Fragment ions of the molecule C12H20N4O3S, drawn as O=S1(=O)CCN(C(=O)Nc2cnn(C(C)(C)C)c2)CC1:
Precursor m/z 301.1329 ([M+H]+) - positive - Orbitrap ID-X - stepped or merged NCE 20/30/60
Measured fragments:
strong, 30-100%: m/z 110.0346 [C4H4N3O+]; 136.0424 [C4H10NO2S+]; 245.0703 [C8H13N4O3S+]
medium, 5-30%: m/z 56.0492 [C3H6N+]; 57.0697 [C4H9+]; 301.1330 [C12H21N4O3S+]
weak, 0-5%: m/z 55.0289 [C2H3N2+]; 70.0284 [C3H4NO+]; 82.0396 [C3H4N3+]; 107.0158 [C3H7O2S+]
